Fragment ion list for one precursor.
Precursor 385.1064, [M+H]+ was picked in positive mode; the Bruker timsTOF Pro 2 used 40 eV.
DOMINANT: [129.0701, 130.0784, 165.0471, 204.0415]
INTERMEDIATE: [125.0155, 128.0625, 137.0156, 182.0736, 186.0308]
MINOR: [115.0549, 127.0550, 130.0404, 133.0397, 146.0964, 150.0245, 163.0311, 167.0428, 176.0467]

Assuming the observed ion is [M+H]+, M is 385.1064 - 1.0073 = 384.0991 Da.
formula_candidates=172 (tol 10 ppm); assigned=C19H17ClN4O3; error=+0.5 ppm; rdbe=13
Working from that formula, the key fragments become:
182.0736 C10H13ClN+, loss of C9H5N3O3
165.0471 C10H10Cl+, loss of C9H8N4O3
137.0156 C8H6Cl+, loss of C11H12N4O3
130.0784 C10H10+, loss of C9H8ClN4O3
129.0701 C10H9+, loss of C9H9ClN4O3
128.0625 C10H8+, loss of C9H10ClN4O3
125.0155 C7H6Cl+, loss of C12H12N4O3; chlorobenzyl
115.0549 C9H7+, loss of C10H11ClN4O3
Formula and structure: C19H17ClN4O3; Cc1cc(C(=O)NCC2(c3ccccc3Cl)CC2)nc2nc(O)[nH]c(=O)c12
